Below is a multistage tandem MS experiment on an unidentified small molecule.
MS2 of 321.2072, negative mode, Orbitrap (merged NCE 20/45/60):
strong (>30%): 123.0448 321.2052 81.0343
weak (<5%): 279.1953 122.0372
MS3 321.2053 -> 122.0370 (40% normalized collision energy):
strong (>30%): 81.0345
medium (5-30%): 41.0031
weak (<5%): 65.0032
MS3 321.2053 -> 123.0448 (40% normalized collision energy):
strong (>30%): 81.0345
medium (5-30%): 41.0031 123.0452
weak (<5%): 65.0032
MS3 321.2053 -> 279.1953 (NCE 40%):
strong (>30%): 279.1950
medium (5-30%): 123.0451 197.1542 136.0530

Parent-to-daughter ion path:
C19H29O4- -(C12H23O2)-> C7H6O2-
C19H29O4- -(C12H22O2)-> C7H7O2-
C19H29O4- -(C2H2O)-> C17H27O3-
ADDUCT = [M-H]-
FORMULA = C19H30O4
NAME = 1-(3,5-dihydroxyphenyl)-12-hydroxytridecan-2-one
SMILES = O=C(CCCCCCCCCC(C)O)Cc1cc(O)cc(O)c1
